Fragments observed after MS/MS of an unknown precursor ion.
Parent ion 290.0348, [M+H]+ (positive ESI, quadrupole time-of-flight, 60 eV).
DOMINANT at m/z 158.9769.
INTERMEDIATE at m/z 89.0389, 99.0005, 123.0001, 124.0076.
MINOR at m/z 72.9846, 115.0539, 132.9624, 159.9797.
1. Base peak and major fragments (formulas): 158.9769 C7H5Cl2+; 124.0076 C7H5Cl+; 123.0001 C7H4Cl+
2. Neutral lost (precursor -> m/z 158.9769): C5H9NO3
3. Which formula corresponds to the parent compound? C12H13Cl2NO3
4. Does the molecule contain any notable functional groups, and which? carboxylic acid, amide, benzene ring, aryl chloride
5. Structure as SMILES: CC(Cc1ccc(Cl)cc1Cl)C(=O)NCC(=O)O
